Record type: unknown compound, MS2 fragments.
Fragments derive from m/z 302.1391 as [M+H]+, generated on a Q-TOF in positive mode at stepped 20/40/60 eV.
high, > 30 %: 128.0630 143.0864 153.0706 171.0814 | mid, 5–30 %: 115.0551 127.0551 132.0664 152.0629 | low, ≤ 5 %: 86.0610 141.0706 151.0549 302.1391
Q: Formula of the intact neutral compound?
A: C17H19NO4
Q: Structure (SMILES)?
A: O=C(O)C1COCCN1C(=O)C1CC12CCc1ccccc12
Q: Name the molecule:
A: 4-({2',3'-dihydrospiro[cyclopropane-1,1'-inden]-3-yl}carbonyl)morpholine-3-carboxylic acid
